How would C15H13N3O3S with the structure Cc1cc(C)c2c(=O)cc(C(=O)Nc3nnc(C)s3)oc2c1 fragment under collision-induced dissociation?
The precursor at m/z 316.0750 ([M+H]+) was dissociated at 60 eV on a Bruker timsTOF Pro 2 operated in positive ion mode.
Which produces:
- above 30% of base peak: 77.0391 [C6H5+] 79.0545 91.0548 103.0547 105.0704 117.0705 [C9H9+] 142.0075 [C4H4N3OS+] 175.0761 [C11H11O2+]
- 5-30%: 99.0016 [C3H3N2S+] 115.0546 [C9H7+] 119.0862 133.0656 [C9H9O+]
CCS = 173.0
